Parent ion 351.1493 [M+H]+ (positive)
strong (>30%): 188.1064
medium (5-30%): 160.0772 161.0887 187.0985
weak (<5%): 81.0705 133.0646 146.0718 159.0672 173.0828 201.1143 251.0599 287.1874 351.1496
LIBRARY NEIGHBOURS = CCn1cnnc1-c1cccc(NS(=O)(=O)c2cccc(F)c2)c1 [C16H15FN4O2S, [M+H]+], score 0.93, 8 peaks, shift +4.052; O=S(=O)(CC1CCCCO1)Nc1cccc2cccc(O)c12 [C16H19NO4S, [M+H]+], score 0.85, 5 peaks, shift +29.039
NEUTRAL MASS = 350.1413
FORMULA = C16H22N4O3S
PRECURSOR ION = C16H23N4O3S+
NAME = N-[3-(4-ethyl-4H-1,2,4-triazol-3-yl)phenyl]-1-(oxan-2-yl)methanesulfonamide
SMILES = c1(-c2cccc(NS(=O)(=O)CC3CCCCO3)c2)nncn1CC
INSTRUMENT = Bruker timsTOF Pro 2
COLLISION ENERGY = 40 eV
CCS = 185.3
